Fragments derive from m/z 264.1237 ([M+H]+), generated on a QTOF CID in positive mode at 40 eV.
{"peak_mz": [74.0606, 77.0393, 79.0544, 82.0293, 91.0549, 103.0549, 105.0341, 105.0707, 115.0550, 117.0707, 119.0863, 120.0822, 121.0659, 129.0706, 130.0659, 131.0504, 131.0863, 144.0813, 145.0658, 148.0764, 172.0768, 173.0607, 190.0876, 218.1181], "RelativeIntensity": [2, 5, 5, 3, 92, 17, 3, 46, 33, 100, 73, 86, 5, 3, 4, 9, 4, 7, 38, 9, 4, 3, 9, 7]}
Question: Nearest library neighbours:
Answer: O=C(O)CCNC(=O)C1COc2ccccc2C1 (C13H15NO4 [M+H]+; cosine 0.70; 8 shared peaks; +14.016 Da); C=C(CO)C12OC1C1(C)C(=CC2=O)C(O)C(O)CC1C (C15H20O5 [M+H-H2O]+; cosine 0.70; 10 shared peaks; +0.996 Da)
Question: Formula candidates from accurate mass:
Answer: C7H17N7O2S (-0.1 ppm), C14H17NO4 (+2.5 ppm), C8H18N5O3P (+6.5 ppm); 15 CHNOPSFCl formulas within 10 ppm
Question: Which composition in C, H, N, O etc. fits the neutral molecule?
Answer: C14H17NO4
Question: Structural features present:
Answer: imide, alcohol, benzene ring
Question: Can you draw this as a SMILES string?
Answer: C1(C)(c2ccccc2)CC(=O)N(CC(O)CO)C1=O
